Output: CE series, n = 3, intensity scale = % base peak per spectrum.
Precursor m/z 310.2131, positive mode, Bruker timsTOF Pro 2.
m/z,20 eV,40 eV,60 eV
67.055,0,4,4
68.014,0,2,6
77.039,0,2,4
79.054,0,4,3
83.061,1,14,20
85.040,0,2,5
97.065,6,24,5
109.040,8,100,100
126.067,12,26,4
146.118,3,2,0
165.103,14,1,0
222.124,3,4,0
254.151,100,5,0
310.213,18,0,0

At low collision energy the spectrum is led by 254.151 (C12H20N3O3+); at high energy, 109.040 (C5H5N2O+) takes over.
1. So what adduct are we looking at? [M+H]+
2. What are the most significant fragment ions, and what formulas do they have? 254.151 C12H20N3O3+, 165.103 C9H13N2O+, 126.067 C5H8N3O+, 109.040 C5H5N2O+, 97.065 C6H9O+, 83.061 C4H7N2+
3. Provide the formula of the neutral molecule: C16H27N3O3
4. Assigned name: 1-tert-butyl-N-[4-(methoxymethyl)oxan-4-yl]-3-methyl-1H-pyrazole-4-carboxamide
5. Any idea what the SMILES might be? COCC1(NC(=O)c2cn(C(C)(C)C)nc2C)CCOCC1
